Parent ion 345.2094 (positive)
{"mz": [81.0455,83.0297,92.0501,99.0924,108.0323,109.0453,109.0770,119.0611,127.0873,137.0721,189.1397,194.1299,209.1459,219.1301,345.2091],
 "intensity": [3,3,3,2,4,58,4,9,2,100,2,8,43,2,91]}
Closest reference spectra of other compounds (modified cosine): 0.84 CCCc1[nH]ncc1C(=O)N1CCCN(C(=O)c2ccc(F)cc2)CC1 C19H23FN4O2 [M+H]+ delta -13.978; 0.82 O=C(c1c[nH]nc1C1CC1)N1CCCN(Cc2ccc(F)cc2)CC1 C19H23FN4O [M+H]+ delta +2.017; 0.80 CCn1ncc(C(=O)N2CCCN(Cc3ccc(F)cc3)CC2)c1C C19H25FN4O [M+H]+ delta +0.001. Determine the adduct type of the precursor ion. [M+H]+. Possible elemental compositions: C19H25FN4O (+2.6 ppm), C18H30ClFN2O (-2.7 ppm), C11H29FN6O3S (+4.5 ppm); 31 CHNOPSFCl formulas within 10 ppm. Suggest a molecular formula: C19H25FN4O. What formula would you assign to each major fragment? 209.1459 C12H18FN2+, 194.1299 C10H16N3O+, 137.0721 C7H9N2O+, 109.0453 C7H6F+, 108.0323 C5H4N2O+. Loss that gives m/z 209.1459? C7H8N2O. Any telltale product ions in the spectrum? 109.0453 = fluorobenzyl. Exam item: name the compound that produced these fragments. 1-[(4-fluorophenyl)methyl]-4-(5-propyl-1H-pyrazole-4-carbonyl)-1,4-diazepane. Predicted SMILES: c1cc(CN2CCCN(C(=O)c3cn[nH]c3CCC)CC2)ccc1F. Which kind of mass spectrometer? Bruker timsTOF Pro 2. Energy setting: 20/40/60 eV combined. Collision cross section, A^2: 180.9.
